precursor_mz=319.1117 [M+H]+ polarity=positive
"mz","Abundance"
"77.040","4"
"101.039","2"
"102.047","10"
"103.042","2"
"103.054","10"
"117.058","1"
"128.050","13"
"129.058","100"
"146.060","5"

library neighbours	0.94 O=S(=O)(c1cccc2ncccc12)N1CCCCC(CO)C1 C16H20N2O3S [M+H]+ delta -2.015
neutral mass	318.1038
formula	C16H18N2O3S
fragments	129.058 C9H7N+, 128.050 C9H6N+, 77.040 C6H5+
diagnostic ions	77.040 = phenyl
smiles	C1CN(S(=O)(=O)c2cccc3ccncc23)CC12CCOC2
instrument	Bruker timsTOF Pro 2
collision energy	60 eV
ccs	173.7
